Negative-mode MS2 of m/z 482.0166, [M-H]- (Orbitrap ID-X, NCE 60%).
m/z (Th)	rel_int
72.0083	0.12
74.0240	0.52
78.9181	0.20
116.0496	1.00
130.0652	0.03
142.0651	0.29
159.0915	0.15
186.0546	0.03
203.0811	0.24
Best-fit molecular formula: C22H18BrN3O3S
Which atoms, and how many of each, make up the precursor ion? C22H17BrN3O3S-
Key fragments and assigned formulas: 203.0811 C11H11N2O2-, 159.0915 C10H11N2-, 116.0496 C8H6N-, 78.9181 Br-, 74.0240 C2H4NO2-
What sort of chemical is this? Organic acids and derivatives / Carboxylic acids and derivatives
Which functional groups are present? carboxylic acid, amide, benzene ring, indole, thiazole, aryl bromide
Best-matching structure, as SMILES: O=C(Cc1csc(-c2cccc(Br)c2)n1)NC(Cc1c[nH]c2ccccc12)C(=O)O
